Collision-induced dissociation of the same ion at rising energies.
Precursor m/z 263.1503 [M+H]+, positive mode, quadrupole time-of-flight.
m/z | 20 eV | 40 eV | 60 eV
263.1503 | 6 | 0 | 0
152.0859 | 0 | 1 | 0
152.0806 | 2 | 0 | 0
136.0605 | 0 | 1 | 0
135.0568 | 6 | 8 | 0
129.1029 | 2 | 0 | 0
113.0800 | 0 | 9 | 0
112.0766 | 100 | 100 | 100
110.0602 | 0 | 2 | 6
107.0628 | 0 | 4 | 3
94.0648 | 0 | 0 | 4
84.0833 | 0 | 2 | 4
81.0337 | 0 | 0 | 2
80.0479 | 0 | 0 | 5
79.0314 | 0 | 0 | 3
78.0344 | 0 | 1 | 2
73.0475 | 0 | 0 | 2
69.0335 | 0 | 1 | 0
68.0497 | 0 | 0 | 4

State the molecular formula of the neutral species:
C13H18N4O2
Canonical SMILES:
c1(CC)ncncc1C(=O)NC1CCN(C)C(=O)C1
